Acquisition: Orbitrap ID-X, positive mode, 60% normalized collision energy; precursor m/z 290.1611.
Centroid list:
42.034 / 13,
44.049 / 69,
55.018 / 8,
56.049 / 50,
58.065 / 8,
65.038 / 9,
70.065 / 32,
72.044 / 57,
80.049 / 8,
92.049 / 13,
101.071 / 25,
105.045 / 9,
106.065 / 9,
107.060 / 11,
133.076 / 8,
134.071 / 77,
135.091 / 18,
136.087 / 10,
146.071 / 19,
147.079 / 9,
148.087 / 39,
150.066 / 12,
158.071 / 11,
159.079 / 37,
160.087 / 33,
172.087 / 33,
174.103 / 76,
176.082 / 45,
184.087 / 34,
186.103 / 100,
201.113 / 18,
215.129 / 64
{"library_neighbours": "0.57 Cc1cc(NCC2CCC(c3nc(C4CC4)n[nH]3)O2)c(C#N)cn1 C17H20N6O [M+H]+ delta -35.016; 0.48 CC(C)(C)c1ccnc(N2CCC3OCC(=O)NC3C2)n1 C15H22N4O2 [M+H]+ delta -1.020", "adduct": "[M+H-H2O]+", "candidate_formulas": "C14H21N5O3 (-0.2 ppm), C14H29NO2S2 (+1.4 ppm), C9H22ClN9O (+2.6 ppm), C11H22FN5O4 (-3.9 ppm), C9H21F4N5O2 (+4.1 ppm); 7 CHNOPSFCl formulas within 5 ppm", "formula": "C14H21N5O3", "fragments": "215.129 C12H15N4+, 186.103 C11H12N3+, 174.103 C10H12N3+, 134.071 C7H8N3+, 44.049 C2H6N+", "smiles": "CNC(=O)CN1CCCN(c2nccc(C)c2[N+](=O)[O-])CC1"}
